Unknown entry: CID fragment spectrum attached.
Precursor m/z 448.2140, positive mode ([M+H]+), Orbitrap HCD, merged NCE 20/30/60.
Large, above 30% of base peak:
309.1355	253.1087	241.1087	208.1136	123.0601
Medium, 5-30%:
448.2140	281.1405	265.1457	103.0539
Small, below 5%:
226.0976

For [M+H]+ the neutral molecule weighs 448.2140 - 1.0073 = 447.2067.
70 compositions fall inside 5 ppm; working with C25H26FN5O2 (-0.7 ppm; RDBE 15).
Explaining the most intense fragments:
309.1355 C17H17N4O2+, loss of C8H10FN
253.1087 C14H13N4O+, loss of C11H14FNO
241.1087 C13H13N4O+, loss of C12H14FNO
208.1136 C12H15FNO+, loss of C13H12N4O
123.0601 C8H8F+, loss of C17H19N5O2
Pieces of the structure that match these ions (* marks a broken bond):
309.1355 *C(=O)CCCn1nc(C)c2cn(-c3ccc(C)cc3)nc2c1=O
253.1087 *Cn1nc(C)c2cn(-c3ccc(C)cc3)nc2c1=O
241.1087 *n1nc(C)c2cn(-c3ccc(C)cc3)nc2c1=O
208.1136 *CCCC(=O)NCCc1ccc(F)cc1
Identity: K-Ras-PDEdelta-IN-1, C25H26FN5O2, structure C(CC(=O)NCCc1ccc(F)cc1)Cn1nc(C)c2cn(-c3ccc(C)cc3)nc2c1=O.
